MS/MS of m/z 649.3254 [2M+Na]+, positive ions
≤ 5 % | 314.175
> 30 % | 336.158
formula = C19H23NO3
precursor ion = C38H46N2NaO6+
fragments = 336.158 C19H23NNaO3+
instrument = Bruker timsTOF Pro 2
collision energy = 20/40/60 eV combined
ccs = 256.1
